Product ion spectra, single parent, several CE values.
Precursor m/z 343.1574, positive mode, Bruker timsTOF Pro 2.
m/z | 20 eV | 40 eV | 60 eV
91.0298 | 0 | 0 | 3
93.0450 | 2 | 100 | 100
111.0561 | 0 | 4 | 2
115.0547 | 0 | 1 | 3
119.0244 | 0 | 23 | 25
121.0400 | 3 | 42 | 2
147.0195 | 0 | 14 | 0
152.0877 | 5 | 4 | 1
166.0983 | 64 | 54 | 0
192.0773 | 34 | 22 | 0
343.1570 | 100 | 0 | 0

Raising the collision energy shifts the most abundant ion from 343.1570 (C18H20FN4O2+) to 93.0450 (C5H5N2+).
ADDUCT	[M+H]+
FRAGMENTS	192.0773 C9H10N3O2+; 147.0195 C7H3N2O2+; 121.0400 C6H5N2O+; 119.0244 C6H3N2O+; 93.0450 C5H5N2+
FORMULA	C18H19FN4O2
NAME	4-({[1-(2-fluorophenyl)cyclopropyl]carbamoyl}amino)-N,N-dimethylpyridine-2-carboxamide
SMILES	CN(C)C(=O)c1cc(NC(=O)NC2(c3ccccc3F)CC2)ccn1
